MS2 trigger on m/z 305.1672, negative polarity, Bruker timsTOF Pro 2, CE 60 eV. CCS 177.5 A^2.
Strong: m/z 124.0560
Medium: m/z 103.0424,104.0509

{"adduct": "[M-H]-", "neutral_mass": "306.1744", "formula": "C17H23FN2O2", "fragments": "124.0560 C7H7FN-; 104.0509 C7H6N-; 103.0424 C7H5N-", "smiles": "Cc1ccc(NC(=O)C2COCCN2C2CCCC2)cc1F"}
